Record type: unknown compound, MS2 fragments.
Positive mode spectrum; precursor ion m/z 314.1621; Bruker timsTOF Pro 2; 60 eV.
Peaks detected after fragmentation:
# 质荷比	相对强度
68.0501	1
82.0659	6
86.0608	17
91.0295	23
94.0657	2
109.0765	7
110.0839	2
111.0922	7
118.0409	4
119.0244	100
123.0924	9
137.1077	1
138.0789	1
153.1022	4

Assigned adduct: [M+H]+. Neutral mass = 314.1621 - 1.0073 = 313.1548 Da.
27 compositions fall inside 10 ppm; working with C16H19N5O2 (+3.0 ppm; RDBE 10).
Product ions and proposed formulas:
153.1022 C8H13N2O+, loss of C8H7N3O
123.0924 C7H11N2+, loss of C9H9N3O2
119.0244 C6H3N2O+, loss of C10H17N3O
118.0409 C6H4N3+, loss of C10H16N2O2
111.0922 C6H11N2+, loss of C10H9N3O2
109.0765 C6H9N2+, loss of C10H11N3O2
91.0295 C5H3N2+, loss of C11H17N3O2
86.0608 C4H8NO+, loss of C12H12N4O
Bond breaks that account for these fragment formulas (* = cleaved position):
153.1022 *OCC(*)c1c(C)nn(C)c1C
123.0924 *C(*)c1c(C)nn(C)c1C
119.0244 *C(=O)c1c[nH]c(C#N)c1
111.0922 *c1c(C)nn(C)c1C
Answer: 4-[3-(1,3,5-trimethyl-1H-pyrazol-4-yl)morpholine-4-carbonyl]-1H-pyrrole-2-carbonitrile; C16H19N5O2; Cc1nn(C)c(C)c1C1COCCN1C(=O)c1c[nH]c(C#N)c1
